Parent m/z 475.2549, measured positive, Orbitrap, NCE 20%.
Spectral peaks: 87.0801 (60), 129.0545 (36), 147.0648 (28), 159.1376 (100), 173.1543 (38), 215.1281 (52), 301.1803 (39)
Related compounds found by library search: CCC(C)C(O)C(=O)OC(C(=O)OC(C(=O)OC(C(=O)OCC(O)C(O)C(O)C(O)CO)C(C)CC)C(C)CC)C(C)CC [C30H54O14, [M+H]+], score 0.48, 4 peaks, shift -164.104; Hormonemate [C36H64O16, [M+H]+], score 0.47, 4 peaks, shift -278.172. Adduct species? [M+H-2H2O]+. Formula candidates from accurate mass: C27H41Cl2FN4 (-0.9 ppm), C26H43N2O4PS (+1.2 ppm), C23H42O12 (+2.2 ppm), C24H42Cl2F2N4O (-3.2 ppm); 105 CHNOPSFCl formulas within 5 ppm. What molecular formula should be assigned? C23H42O12. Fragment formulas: 215.1281 C11H19O4+, 173.1543 C10H21O2+, 159.1376 C9H19O2+, 147.0648 C6H11O4+, 129.0545 C6H9O3+, 87.0801 C5H11O+. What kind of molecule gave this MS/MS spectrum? Organic acids and derivatives > Peptidomimetics > Depsipeptides. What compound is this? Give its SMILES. CCC(C)C(O)C(=O)OC(C(=O)OC(C(=O)OCC(O)C(O)C(O)C(O)CO)C(C)CC)C(C)C.
